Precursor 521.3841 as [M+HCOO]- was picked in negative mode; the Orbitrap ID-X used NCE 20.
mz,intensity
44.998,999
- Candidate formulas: C30H52O4 (-1.4 ppm), C31H53FS (+1.5 ppm), C21H46F2N10 (-3.4 ppm), C26H48N6O2 (+4.2 ppm); 12 CHNOPSFCl formulas within 5 ppm
- Determine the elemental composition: C30H52O4
- Number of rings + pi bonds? 5
- Biosynthetic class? Terpenoids / Triterpenoids / Dammarane and Protostane triterpenoids
- Structural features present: alcohol; steroid-type tetracycle; prenyl
- Deduced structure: C(CCC(C)(O)C1CCC2(C)C1C(O)CC1C3(C)CCC(O)C(C)(C)C3C(O)CC12C)=C(C)C
- Assigned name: Protopanaxatriol
- Occurs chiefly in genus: Panax
